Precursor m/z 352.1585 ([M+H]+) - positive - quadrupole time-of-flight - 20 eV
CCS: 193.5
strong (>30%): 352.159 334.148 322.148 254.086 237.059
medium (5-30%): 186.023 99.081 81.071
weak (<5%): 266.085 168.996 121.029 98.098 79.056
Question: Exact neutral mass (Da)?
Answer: 351.1504
Question: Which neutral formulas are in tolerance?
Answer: C13H20F3N5O3 (-1.7 ppm), C18H25NO4S (+2.3 ppm), C10H21F4N5O4 (-5.0 ppm), C10H24ClF2N5O4 (+7.8 ppm), C14H21N7O2S (+9.9 ppm); 54 CHNOPSFCl formulas within 10 ppm
Question: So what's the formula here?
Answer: C18H25NO4S
Question: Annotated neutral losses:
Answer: CH2O (formaldehyde) to 322.148
Question: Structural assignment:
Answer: O=C(NCC1(CCO)CC1)c1ccc(S(=O)(=O)C2CCCC2)cc1
